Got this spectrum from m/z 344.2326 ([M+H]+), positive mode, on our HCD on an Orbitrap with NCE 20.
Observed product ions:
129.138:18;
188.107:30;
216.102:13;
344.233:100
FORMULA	C20H29N3O2
FRAGMENTS	216.102 C13H14NO2+; 188.107 C12H14NO+; 129.138 C7H17N2+
CLASS	Amino acids, peptides, and analogues
GROUPS	amide; lactam; tertiary amine; benzene ring; piperazine
SMILES	CCCN1CCN(C(=O)CN2C(=O)C(C)(C)c3cc(C)ccc32)CC1
NAME	3,3,5-TRIMETHYL-1-[2-OXO-2-(4-PROPYLPIPERAZIN-1-YL)ETHYL]-2,3-DIHYDRO-1H-INDOL-2-ONE
